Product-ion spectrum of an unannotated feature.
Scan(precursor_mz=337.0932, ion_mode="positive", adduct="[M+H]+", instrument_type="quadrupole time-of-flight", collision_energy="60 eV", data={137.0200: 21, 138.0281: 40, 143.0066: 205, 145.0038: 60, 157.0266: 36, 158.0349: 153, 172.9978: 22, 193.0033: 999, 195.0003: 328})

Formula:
C14H16ClF3N2O2
Which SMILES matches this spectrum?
COC1CC(C(N)=O)N(Cc2cc(C(F)(F)F)ccc2Cl)C1
So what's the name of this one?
(2S,4S)-1-{[2-chloro-5-(trifluoromethyl)phenyl]methyl}-4-methoxypyrrolidine-2-carboxamide
